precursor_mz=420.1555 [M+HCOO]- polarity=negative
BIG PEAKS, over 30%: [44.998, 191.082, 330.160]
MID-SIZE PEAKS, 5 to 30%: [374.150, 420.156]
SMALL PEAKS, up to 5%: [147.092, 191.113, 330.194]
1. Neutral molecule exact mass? 375.1583
2. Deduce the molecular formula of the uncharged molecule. C22H21N3O3
3. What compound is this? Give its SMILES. O=C(NCc1cccc2ccccc12)NCC1CN(c2ccccc2)C(=O)O1
4. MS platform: Orbitrap ID-X
5. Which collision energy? 15% (normalized)
